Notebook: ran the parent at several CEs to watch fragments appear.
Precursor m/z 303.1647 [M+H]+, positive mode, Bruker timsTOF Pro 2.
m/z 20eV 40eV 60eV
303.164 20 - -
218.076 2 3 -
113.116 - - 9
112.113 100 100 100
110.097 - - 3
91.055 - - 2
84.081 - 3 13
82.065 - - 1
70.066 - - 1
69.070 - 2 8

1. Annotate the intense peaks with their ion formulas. 112.113 C7H14N+; 84.081 C5H10N+
2. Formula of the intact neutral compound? C16H22N4S
3. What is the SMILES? Cc1ccccc1-n1cnnc1SCCN1CCCCC1
4. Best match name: 1-(2-{[4-(2-methylphenyl)-4H-1,2,4-triazol-3-yl]sulfanyl}ethyl)piperidine
